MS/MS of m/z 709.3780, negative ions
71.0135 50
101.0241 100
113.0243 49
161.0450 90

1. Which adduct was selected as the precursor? [M+HCOO]-
2. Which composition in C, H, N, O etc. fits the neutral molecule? C36H56O11
3. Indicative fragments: 113.0243 = hexuronic-acid or hexose ring fragment
4. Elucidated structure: C(O)C1OC(OC2C(O)CC3C(=CCC4C3(C)C(=O)CC3(C)C(C(C)(O)C(=O)CCC(=C)C)C(O)CC43C)C2(C)C)C(O)C(O)C1O
5. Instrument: Orbitrap ID-X
6. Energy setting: 30% (normalized)
